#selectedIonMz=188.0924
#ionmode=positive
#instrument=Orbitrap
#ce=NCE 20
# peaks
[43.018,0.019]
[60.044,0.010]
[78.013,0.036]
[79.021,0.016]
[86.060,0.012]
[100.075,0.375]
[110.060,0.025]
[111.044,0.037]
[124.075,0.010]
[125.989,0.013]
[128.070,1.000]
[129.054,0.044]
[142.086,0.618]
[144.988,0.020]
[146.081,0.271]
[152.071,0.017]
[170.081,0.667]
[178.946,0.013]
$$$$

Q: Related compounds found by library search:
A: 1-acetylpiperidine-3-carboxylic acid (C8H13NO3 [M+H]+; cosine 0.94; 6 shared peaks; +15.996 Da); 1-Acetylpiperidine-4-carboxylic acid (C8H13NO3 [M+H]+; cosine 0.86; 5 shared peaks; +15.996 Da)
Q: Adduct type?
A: [M+H]+
Q: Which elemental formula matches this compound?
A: C8H13NO4
Q: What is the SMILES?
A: CC(=O)NC(C)C(=O)CCC(=O)O
Q: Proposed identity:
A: Alaremycin 2
